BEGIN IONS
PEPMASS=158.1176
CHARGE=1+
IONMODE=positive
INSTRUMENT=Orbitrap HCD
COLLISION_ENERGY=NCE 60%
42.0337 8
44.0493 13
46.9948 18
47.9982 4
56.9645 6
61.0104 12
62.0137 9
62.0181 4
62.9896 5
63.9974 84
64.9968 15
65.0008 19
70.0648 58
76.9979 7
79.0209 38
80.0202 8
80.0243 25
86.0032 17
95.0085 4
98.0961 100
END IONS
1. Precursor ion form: [M+H]+
2. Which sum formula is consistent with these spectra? C8H15NO2
3. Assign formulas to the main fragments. 98.0961 C6H12N+; 70.0648 C4H8N+; 44.0493 C2H6N+
4. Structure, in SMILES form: CN1CCCCC1CC(=O)O
